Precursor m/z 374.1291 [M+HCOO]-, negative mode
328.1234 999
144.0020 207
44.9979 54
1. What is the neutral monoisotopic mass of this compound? 329.1306
2. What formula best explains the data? C15H21ClFN3O2
3. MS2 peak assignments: 328.1234 C15H20ClFN3O2-; 144.0020 C6H4ClFN-
4. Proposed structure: COCCN1CCC(CNC(=O)Nc2ccc(F)c(Cl)c2)C1
5. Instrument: Orbitrap ID-X
6. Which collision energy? NCE 15
